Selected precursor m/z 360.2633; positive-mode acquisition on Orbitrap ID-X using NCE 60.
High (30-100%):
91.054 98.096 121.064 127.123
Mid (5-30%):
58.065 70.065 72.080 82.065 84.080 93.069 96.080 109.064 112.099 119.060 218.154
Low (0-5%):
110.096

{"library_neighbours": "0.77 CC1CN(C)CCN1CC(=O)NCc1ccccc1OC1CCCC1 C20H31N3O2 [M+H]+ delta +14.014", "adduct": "[M+H]+", "formula": "C21H33N3O2", "rdbe": "7", "smiles": "Cc1ccccc1OCC(=O)N1CCC(CN2CCN(C)CC2C)CC1"}
